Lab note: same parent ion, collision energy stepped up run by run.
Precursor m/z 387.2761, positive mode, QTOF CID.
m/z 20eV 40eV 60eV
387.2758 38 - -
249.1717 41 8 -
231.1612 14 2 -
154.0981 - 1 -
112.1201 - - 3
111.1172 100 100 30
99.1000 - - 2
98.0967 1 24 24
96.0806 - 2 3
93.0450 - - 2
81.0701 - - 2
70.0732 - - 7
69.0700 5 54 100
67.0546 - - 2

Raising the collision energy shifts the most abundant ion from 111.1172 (C8H15+) to 69.0700 (C5H9+).
adduct: [M+H]+
fragments: 249.1717 C13H21N4O+; 231.1612 C13H19N4+; 111.1172 C8H15+; 98.0967 C6H12N+; 69.0700 C5H9+
formula: C22H34N4O2
smiles: CC(=O)N(Cc1cncnc1)C1CCCN(C(=O)C(C)(C)C2CCCC2)CC1
